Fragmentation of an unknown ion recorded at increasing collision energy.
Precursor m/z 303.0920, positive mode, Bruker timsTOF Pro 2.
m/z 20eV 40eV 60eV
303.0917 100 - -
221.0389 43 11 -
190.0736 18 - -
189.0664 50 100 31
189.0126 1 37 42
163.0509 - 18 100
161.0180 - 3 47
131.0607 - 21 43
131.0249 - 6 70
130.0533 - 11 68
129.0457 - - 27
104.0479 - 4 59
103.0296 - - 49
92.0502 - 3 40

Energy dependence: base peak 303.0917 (C14H15N4O2S+) at low CE -> 163.0509 (C8H7N2O2+) at high CE.
What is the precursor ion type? [M+H]+. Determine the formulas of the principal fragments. 221.0389 C10H9N2O2S+; 190.0736 C10H10N2O2+; 189.0664 C10H9N2O2+; 189.0126 C9H5N2OS+; 163.0509 C8H7N2O2+; 161.0180 C8H5N2S+; 131.0607 C8H7N2+; 131.0249 C7H3N2O+. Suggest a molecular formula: C14H14N4O2S. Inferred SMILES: COC(=O)c1cccn2cc(CSc3nccn3C)nc12.
